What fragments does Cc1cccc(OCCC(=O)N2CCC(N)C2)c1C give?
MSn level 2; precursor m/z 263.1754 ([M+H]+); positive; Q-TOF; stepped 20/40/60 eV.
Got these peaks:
70.066; 8
77.040; 8
79.055; 6
85.041; 15
86.061; 3
87.093; 18
95.061; 11
103.055; 5
105.071; 27
107.086; 3
113.072; 7
123.081; 2
135.081; 18
141.103; 77
177.091; 10
263.176; 100
